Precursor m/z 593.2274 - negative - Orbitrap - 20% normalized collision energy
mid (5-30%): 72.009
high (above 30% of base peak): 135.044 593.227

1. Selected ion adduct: [M-H]-
2. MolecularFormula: C35H34N2O7
3. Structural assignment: Cc1cc(CNC(CO)C(=O)O)c(OCc2cccc(C#N)c2)cc1OCc1cccc(-c2ccc3c(c2)OCCO3)c1C
